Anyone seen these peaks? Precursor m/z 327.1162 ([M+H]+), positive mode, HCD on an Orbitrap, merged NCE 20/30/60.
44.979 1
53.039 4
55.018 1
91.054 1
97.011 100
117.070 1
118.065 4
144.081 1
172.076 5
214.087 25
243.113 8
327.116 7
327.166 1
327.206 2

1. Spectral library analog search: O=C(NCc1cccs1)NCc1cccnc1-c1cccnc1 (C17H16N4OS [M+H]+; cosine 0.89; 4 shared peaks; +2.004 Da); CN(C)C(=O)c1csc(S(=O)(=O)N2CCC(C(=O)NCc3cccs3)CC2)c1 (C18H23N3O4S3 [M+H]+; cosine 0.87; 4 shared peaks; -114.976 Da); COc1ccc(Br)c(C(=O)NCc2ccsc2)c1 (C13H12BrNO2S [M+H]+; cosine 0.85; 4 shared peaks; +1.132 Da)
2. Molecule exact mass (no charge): 326.1089
3. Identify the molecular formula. C18H18N2O2S
4. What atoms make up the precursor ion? C18H19N2O2S+
5. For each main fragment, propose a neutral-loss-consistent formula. 243.113 C14H15N2O2+; 214.087 C13H12NO2+; 172.076 C11H10NO+; 118.065 C8H8N+; 97.011 C5H5S+
6. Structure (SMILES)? Cc1ccc(-c2nocc2CCC(=O)NCc2cccs2)cc1
7. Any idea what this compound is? 3-[3-(4-METHYLPHENYL)-1,2-OXAZOL-4-YL]-N-[(THIOPHEN-2-YL)METHYL]PROPANAMIDE
